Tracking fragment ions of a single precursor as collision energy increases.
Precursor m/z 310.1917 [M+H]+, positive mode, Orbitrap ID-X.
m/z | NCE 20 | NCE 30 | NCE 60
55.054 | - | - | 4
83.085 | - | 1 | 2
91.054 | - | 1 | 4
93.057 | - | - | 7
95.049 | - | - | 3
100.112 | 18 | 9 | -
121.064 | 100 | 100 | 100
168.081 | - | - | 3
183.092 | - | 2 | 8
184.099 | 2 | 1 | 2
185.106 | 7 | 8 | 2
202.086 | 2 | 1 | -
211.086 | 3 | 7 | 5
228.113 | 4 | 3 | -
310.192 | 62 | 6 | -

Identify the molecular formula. C19H23N3O. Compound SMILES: O=C(Nc1ccc(Nc2ccccc2)cc1)NC1CCCCC1.
